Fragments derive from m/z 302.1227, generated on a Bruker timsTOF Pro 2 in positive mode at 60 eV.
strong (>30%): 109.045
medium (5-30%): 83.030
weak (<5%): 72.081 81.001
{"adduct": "[M+H]+", "formula": "C14H20FNO3S", "smiles": "CCS(=O)(=O)CC(C)N(C)C(=O)Cc1ccccc1F", "name": "N-[1-(ethanesulfonyl)propan-2-yl]-2-(2-fluorophenyl)-N-methylacetamide"}
